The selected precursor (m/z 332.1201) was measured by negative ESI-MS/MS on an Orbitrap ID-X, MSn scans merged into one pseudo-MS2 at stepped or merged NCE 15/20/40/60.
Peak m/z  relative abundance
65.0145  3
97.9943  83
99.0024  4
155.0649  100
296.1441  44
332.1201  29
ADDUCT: [M+Cl]-
NEUTRAL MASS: 297.1511
FORMULA: C14H23N3O2S
FRAGMENTS: 296.1441 C14H22N3O2S-; 155.0649 C7H11N2S-; 97.9943 C3H2N2S-
NEUTRAL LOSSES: ClH (hydrogen chloride) to 296.1441
GROUPS: alcohol; urea; thiazole
SMILES: CC(C)(C)c1cnc(NC(=O)NC2CC(O)C2(C)C)s1
